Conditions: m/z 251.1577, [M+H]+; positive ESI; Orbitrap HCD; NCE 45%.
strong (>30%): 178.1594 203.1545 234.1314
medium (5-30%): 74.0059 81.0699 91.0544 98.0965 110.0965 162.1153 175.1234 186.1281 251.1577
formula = C14H22N2S
smiles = CSC1=NC2(CCCCC2)C2=C(CCCC2)N1
